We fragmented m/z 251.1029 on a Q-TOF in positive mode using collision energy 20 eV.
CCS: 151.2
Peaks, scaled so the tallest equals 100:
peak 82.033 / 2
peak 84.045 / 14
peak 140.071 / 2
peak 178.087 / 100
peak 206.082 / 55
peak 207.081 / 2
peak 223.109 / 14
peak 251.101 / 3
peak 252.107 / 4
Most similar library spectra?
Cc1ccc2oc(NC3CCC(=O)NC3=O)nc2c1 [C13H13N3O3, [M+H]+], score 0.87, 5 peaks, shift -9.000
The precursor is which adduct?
[M+H]+
Give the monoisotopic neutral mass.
250.0954
Which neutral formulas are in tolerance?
C12H14N2O4 (+1.1 ppm), C10H19O5P (-5.5 ppm), C12H17ClF2O (+8.1 ppm), C10H11FN6O (-8.9 ppm); 16 CHNOPSFCl formulas within 10 ppm
Neutral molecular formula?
C12H14N2O4
Note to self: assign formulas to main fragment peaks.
223.109 C11H15N2O3+; 206.082 C11H12NO3+; 178.087 C10H12NO2+
Can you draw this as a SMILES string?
O=C1CCC(N2C(=O)C3CCCC3C2=O)C(=O)N1
